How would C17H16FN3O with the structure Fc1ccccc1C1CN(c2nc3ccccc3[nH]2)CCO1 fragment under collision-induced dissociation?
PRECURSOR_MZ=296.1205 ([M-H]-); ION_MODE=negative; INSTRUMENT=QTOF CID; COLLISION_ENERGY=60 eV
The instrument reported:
* 131.0482 [1000]
* 132.0552 [768]
* 117.0454 [572]
* 158.0723 [443]
* 142.0409 [318]
* 205.0775 [277]
* 156.0579 [169]
* 133.0403 [150]
* 144.0561 [120]
* 250.0764 [110]
* 146.0741 [99]
* 258.1032 [97]
